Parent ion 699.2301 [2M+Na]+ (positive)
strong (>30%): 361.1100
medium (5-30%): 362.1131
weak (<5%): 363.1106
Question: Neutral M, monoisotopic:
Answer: 338.1201
Question: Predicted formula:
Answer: C18H18N4OS
Question: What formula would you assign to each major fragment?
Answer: 361.1100 C18H18N4NaOS+
Question: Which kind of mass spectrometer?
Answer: Bruker timsTOF Pro 2
Question: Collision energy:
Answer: 40 eV
Question: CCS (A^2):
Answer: 273.3
